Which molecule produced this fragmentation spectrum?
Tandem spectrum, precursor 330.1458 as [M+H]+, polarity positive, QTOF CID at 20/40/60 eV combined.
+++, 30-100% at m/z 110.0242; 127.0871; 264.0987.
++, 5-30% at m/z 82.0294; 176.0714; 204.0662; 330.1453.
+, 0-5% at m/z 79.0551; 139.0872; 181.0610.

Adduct [M+H]+ -> M = 330.1458 - 1.0073 = 329.1385 Da
Filtering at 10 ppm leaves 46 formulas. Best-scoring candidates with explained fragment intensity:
C17H19N3O4 +2.9 ppm, 97%
C12H20ClN7O2 +5.5 ppm, 96%
C11H20N7O3P +6.1 ppm, 98%
Tied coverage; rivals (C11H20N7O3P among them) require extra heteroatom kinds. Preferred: C17H19N3O4, +2.9 ppm, RDBE 10.
Key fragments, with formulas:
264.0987 C12H14N3O4+, loss of C5H6
204.0662 C11H10NO3+, loss of C6H10N2O
181.0610 C8H9N2O3+, loss of C9H11NO
176.0714 C10H10NO2+, loss of C7H10N2O2
127.0871 C6H11N2O+, loss of C11H9NO3
110.0242 C5H4NO2+, loss of C12H16N2O2
82.0294 C4H4NO+, loss of C13H16N2O3
Substructures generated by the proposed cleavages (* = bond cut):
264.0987 *C1C(=O)N(CC(=O)N(C)Cc2cc(C)on2)C(=O)C1*
204.0662 *C(=O)CN1C(=O)C2C3C=CC(C3)C2C1=O
176.0714 *CN1C(=O)C2C3C=CC(C3)C2C1=O
127.0871 *N(C)Cc1cc(C)on1
Answer: 2-{3,5-dioxo-4-azatricyclo[5.2.1.0,2,6]dec-8-en-4-yl}-N-methyl-N-[(5-methyl-1,2-oxazol-3-yl)methyl]acetamide; C17H19N3O4; Cc1cc(CN(C)C(=O)CN2C(=O)C3C4C=CC(C4)C3C2=O)no1
